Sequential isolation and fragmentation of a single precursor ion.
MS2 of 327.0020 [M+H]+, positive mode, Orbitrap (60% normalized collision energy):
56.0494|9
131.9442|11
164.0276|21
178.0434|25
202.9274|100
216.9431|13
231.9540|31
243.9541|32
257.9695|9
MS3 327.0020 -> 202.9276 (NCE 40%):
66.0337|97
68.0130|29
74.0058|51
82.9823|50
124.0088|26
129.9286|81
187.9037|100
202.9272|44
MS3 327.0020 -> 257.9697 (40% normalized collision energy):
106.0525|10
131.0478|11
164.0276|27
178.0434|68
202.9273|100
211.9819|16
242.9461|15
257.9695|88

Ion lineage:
C10H12BrN6S+ -(C5H8N4)-> C5H4BrN2S+
C10H12BrN6S+ -(C2H3N3)-> C8H9BrN3S+
1. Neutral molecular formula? C10H11BrN6S
2. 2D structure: CSc1ncc(Br)c(N2CC(n3nccn3)C2)n1
3. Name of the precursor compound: 5-bromo-2-(methylsulfanyl)-4-[3-(2H-1,2,3-triazol-2-yl)azetidin-1-yl]pyrimidine
